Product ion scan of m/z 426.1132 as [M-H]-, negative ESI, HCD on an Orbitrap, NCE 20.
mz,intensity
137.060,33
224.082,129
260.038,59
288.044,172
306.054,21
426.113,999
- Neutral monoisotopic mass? 427.1202
- Candidate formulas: C15H26ClF4NO4S (-0.6 ppm), C21H21N3O5S (+0.7 ppm), C20H26ClNO5S (-3.6 ppm), C12H20F3N9OS2 (+4.8 ppm); 106 CHNOPSFCl formulas within 5 ppm
- Elemental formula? C21H21N3O5S
- What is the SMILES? CCS(=O)(=O)c1ccc(-c2ccc(NC(=O)c3c(OC)cccc3OC)cc2)nn1
